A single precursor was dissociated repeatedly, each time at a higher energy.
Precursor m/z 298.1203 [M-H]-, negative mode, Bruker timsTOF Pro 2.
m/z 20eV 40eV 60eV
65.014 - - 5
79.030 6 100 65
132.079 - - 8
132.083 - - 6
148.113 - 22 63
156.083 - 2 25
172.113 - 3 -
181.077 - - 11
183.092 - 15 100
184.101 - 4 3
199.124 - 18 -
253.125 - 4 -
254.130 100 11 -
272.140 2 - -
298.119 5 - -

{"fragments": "254.130 C15H16N3O-; 156.083 C11H10N-; 148.113 C10H14N-; 79.030 C4H3N2-", "formula": "C16H17N3O3", "smiles": "C(C)(C)(C)c1ccc(NC(=O)c2cnc(C(=O)O)cn2)cc1", "name": "5-[(4-tert-butylphenyl)carbamoyl]pyrazine-2-carboxylic acid"}
